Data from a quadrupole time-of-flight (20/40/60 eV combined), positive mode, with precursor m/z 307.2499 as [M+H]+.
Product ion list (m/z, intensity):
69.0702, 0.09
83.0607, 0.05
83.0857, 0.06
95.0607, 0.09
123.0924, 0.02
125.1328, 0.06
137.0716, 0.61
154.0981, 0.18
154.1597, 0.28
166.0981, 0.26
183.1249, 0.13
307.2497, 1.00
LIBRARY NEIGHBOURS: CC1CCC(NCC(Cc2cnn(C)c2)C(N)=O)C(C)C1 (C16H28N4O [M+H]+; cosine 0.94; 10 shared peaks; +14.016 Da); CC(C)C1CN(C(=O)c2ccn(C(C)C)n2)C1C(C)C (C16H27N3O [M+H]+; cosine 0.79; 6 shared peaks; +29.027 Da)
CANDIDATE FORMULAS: C14H31FN4O2 (-1.6 ppm), C17H30N4O (+2.2 ppm), C15H35N2O2P (-3.2 ppm), C16H35ClN2O (-3.8 ppm), C10H27FN10 (+7.2 ppm); 7 CHNOPSFCl formulas within 10 ppm
FORMULA: C17H30N4O
PRECURSOR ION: C17H31N4O+
FRAGMENTS: 183.1249 C8H15N4O+, 166.0981 C8H12N3O+, 154.1597 C10H20N+, 154.0981 C7H12N3O+, 137.0716 C7H9N2O+, 95.0607 C5H7N2+, 83.0857 C6H11+, 69.0702 C5H9+
RDBE: 5
SMILES: CC1CC(C)(C)CCC1NCC(Cc1cnn(C)c1)C(N)=O
